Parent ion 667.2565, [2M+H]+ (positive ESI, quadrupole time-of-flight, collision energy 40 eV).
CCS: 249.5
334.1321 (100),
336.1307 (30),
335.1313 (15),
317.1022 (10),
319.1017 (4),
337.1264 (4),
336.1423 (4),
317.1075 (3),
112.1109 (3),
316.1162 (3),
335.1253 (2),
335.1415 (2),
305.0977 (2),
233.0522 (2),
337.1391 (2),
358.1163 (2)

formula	C17H20ClN3O2
precursor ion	C34H41Cl2N6O4+
fragments	334.1321 C17H21ClN3O2+
groups	amide, primary amine, benzene ring, piperidine, aryl chloride
smiles	CC(N)C1CCCN(C(=O)c2ncoc2-c2ccccc2Cl)C1
